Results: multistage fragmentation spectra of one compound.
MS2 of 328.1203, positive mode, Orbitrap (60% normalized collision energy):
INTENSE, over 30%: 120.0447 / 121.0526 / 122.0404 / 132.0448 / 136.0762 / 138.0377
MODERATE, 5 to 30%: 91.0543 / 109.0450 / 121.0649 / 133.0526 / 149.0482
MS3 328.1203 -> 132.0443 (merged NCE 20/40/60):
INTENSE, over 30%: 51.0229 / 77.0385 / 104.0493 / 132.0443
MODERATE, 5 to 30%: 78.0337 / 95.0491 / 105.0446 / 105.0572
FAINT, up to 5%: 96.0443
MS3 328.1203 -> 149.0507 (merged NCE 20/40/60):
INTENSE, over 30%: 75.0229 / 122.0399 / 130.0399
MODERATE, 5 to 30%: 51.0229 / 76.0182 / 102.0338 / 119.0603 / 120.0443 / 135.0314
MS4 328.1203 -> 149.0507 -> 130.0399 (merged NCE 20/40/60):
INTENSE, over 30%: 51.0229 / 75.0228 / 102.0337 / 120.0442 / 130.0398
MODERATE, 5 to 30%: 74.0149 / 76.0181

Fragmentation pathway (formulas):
C16H15FN5O2+ -(C8H9FN4O)-> C8H6NO+
Q: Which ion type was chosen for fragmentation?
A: [M+H]+
Q: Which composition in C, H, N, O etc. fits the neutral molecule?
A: C16H14FN5O2
Q: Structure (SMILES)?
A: COc1ccccc1NC(=O)Cn1nnc(-c2ccccc2F)n1
